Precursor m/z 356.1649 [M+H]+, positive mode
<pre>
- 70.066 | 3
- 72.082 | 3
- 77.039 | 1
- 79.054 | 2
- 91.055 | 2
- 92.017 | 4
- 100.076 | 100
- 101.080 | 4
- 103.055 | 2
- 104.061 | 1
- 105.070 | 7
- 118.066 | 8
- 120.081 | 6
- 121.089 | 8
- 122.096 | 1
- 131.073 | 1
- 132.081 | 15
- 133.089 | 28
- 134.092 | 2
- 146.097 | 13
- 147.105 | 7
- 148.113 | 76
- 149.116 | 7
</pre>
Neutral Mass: 355.1566
Formula: C16H25N3O4S
Fragments: 133.089 C9H11N+, 132.081 C9H10N+, 100.076 C5H10NO+
Groups: amide; tertiary amine; sulfonamide; benzene ring; morpholine
Smiles: CC(NC(=O)CN1CCOCC1)c1ccc(S(=O)(=O)N(C)C)cc1
Instrument: Bruker timsTOF Pro 2
Collision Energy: 60 eV
Ccs: 187.2
